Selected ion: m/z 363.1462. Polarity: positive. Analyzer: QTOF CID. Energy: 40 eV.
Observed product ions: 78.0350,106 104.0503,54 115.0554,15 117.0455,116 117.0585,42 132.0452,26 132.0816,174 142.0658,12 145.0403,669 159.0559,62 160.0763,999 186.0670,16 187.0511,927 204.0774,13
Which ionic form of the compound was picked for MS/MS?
[M+H]+
Q: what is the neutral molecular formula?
C20H18N4O3
double_bond_equivalents:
14
What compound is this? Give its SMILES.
Cc1onc(-c2ccccn2)c1C(=O)NC1CC(=O)N(c2ccccc2)C1
Proposed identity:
5-methyl-N-(5-oxo-1-phenylpyrrolidin-3-yl)-3-(pyridin-2-yl)-1,2-oxazole-4-carboxamide
